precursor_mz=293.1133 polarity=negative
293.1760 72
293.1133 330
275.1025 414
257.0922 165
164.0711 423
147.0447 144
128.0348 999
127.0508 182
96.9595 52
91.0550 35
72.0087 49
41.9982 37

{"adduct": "[M-H]-", "candidate_formulas": "C8H19N6O4P (+0.1 ppm), C9H19ClN6O3 (-0.5 ppm), C14H18N2O5 (-3.4 ppm), C20H16F2 (-4.9 ppm); 14 CHNOPSFCl formulas within 5 ppm", "formula": "C14H18N2O5", "diagnostic_ions": "41.9982 = cyanate", "class": "Amino acids, peptides, and analogues", "smiles": "NC(CCC(=O)NC(Cc1ccccc1)C(=O)O)C(=O)O", "name": "H-gamma-glu-phe-oh", "reported_from": "Allium sativum, Allium cepa", "instrument": "Orbitrap ID-X", "collision_energy": "NCE 15/20/60 merged"}
